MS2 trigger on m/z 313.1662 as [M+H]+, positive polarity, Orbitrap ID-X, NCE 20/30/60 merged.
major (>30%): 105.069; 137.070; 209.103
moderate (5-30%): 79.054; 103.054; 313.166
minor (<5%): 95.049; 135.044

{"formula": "C17H20N4O2", "smiles": "CC(NC(=O)c1cc(N2CCOCC2)ncn1)c1ccccc1"}
